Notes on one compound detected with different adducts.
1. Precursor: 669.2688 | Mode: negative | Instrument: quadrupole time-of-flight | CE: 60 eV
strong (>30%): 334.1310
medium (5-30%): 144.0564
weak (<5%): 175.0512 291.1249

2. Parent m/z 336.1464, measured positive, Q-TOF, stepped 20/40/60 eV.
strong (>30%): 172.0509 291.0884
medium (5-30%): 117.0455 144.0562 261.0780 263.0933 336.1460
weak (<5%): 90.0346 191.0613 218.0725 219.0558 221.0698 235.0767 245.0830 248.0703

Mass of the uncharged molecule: 335.1380 from 669.2688 as [2M-H]-, 335.1391 from 336.1464 as [M+H]+.
formula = C18H17N5O2
fragments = from the [M+H]+ precursor, 291.0884 C16H11N4O2+; 263.0933 C15H11N4O+; 261.0780 C15H9N4O+; 172.0509 C9H6N3O+; 144.0562 C8H6N3+
smiles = CN(C)C(=O)c1cccc(NC(=O)c2cccc(-c3ncn[nH]3)c2)c1
name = N-[3-(dimethylcarbamoyl)phenyl]-3-(1H-1,2,4-triazol-5-yl)benzamide
